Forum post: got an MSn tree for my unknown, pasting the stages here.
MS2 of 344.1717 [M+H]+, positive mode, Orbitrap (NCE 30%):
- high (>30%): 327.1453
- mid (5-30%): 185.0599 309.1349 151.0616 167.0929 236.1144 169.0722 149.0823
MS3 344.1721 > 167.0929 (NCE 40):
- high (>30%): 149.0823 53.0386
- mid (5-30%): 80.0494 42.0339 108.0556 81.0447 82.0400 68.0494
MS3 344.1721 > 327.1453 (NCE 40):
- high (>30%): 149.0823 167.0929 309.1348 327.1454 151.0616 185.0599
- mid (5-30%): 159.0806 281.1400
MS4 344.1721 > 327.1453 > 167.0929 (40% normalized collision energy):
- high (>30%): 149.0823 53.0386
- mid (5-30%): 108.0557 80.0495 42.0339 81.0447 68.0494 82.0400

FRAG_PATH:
C17H22N5O3+ -(H3N)-> C17H19N4O3+
{"formula": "C17H21N5O3", "smiles": "COc1ccc(C2C(C(N)=O)=C(C)Nc3nc(CCCO)nn32)cc1"}
